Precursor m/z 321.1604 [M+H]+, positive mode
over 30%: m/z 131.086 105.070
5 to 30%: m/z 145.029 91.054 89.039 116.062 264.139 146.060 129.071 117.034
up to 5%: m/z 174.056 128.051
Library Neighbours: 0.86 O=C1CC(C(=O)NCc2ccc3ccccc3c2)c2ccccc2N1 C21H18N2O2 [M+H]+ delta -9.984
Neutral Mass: 320.1525
Candidate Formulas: C8H23F2N6O3P (-1.9 ppm), C20H20N2O2 (+2.0 ppm), C15H26FO4P (-6.7 ppm), C16H26ClFO3 (-7.3 ppm); 34 CHNOPSFCl formulas within 10 ppm
Formula: C20H20N2O2
Fragments: 264.139 C18H18NO+; 146.060 C9H8NO+; 145.029 C9H5O2+; 131.086 C10H11+; 116.062 C9H8+; 105.070 C8H9+; 91.054 C7H7+; 89.039 C7H5+
Smiles: O=C1NCC(C(=O)N2CCCc3ccccc3C2)c2ccccc21
Instrument: Bruker timsTOF Pro 2
Collision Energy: 40 eV
Ccs: 173.6
